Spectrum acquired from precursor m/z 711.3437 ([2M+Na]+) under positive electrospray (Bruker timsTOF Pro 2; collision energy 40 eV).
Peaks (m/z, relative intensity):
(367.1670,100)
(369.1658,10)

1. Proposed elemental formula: C16H28N2O4S
2. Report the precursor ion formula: C32H56N4NaO8S2+
